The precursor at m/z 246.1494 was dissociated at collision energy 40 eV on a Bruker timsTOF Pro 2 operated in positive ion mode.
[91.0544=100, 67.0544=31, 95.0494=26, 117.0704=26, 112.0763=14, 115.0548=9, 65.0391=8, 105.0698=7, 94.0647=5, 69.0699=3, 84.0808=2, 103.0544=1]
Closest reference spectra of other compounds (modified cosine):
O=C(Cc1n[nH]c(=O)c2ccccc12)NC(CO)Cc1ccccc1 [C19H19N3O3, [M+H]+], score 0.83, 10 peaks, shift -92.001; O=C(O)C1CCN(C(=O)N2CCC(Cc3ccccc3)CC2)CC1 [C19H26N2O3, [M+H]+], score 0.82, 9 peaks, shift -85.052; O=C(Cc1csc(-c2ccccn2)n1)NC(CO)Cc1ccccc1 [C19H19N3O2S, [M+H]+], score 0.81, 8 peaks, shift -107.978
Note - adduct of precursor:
[M+H-H2O]+
Formulas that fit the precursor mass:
C8H21N7OS (-0.5 ppm), C15H21NO3 (+2.1 ppm), C13H23F2NS (+2.9 ppm), C10H22ClN5O (+5.3 ppm), C9H22N5O2P (+6.0 ppm); 8 CHNOPSFCl formulas within 10 ppm
Formula:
C15H21NO3
Report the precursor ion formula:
C15H20NO2+
Diagnostic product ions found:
91.0544 = benzyl/tropylium
Deduced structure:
C(O)C(Cc1ccccc1)NC(=O)C1CC(C)(O)C1
